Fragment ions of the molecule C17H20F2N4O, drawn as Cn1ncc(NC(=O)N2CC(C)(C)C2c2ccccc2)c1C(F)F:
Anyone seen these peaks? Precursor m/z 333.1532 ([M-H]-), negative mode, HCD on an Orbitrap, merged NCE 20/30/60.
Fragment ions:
strong (>30%): 333.1529 [C17H19F2N4O-]
medium (5-30%): 64.0061 79.0297 [C4H3N2-] 106.0410 [C5H4N3-] 134.0359 [C6H4N3O-] 181.0764 222.1030 250.1230 265.1462 [C16H17N4-] 278.1182 [C16H14N4O-] 293.1412 [C17H17N4O-]
weak (<5%): 41.9982 [CNO-] 220.0877 263.0944 277.1105 [C16H13N4O-] 285.1521 [C16H18FN4-]
